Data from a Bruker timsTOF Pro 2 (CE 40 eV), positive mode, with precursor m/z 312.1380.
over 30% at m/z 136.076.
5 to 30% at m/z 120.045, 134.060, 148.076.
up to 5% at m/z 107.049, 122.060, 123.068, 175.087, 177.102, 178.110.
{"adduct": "[M+H]+", "neutral_mass": "311.1304", "formula": "C14H21N3O3S", "smiles": "O=S(=O)(N1CCCC1)N1CCN(c2ccccc2O)CC1"}
